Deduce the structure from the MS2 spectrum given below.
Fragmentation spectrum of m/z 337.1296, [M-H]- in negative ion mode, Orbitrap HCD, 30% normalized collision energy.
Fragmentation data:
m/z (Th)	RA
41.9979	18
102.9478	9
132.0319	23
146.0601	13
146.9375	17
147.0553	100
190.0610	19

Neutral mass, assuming [M-H]-: 337.1296 + 1.0073 = 338.1369 Da.
Considering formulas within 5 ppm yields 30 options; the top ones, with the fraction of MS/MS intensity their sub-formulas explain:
C12H19N8O2P +0.1 ppm, 87%
C13H19ClN8O -0.5 ppm, 87%
C18H18N4O3 -3.0 ppm, 87%
Coverage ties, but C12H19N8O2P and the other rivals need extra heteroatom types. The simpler C18H18N4O3 is right (-3.0 ppm; RDBE 12).
Assign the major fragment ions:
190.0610 C9H8N3O2-, loss of C9H9NO
147.0553 C8H7N2O-, loss of C10H10N2O2
146.0601 C9H8NO-, loss of C9H9N3O2
132.0319 C7H4N2O-, loss of C11H13N2O2
41.9979 CNO-, loss of C17H17N3O2; cyanate
Fragment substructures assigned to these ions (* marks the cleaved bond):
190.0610 *NC(=O)c1cnn2ccc(OC)cc12
147.0553 *c1cnn2ccc(OC)cc12
146.0601 *C(Cc1ccccc1)C(N)=O
132.0319 *Oc1ccn2ncc(*)c2c1
With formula C18H18N4O3, the structure that explains the spectrum is O=C(NC(Cc1ccccc1)C(N)=O)c1cnn2ccc(OC)cc12.
